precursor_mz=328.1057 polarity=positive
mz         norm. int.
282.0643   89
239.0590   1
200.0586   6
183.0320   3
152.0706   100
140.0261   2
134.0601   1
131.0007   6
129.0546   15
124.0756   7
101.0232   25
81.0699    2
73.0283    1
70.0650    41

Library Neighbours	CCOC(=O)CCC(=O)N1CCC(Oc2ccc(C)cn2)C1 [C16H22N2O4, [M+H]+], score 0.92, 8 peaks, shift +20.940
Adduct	[M+H]+
Candidate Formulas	C14H18ClN3O4 (-0.5 ppm), C7H17F4N5O3S (-1.2 ppm), C12H14FN5O5 (+1.6 ppm), C9H19Cl2N7O2 (+2.1 ppm); 27 CHNOPSFCl formulas within 5 ppm
Formula	C14H18ClN3O4
Fragments	282.0643 C12H13ClN3O3+, 200.0586 C8H11ClN3O+, 152.0706 C8H10NO2+, 131.0007 C4H4ClN2O+, 129.0546 C6H9O3+, 124.0756 C7H10NO+, 101.0232 C4H5O3+, 70.0650 C4H8N+
Groups	ester, amide, pyrrolidine, pyrimidine, aryl chloride
Smiles	CCOC(=O)CCC(=O)N1CCC(Oc2ncc(Cl)cn2)C1
Instrument	Orbitrap ID-X
Collision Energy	NCE 30
